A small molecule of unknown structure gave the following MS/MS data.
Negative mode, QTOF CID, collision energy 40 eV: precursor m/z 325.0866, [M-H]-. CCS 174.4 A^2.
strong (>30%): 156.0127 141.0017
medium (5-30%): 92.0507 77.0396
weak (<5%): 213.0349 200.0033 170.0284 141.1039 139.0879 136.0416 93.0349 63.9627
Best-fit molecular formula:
C14H18N2O5S
Give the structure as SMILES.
CCC1CC1NC(=O)CNS(=O)(=O)c1ccc(C(=O)O)cc1
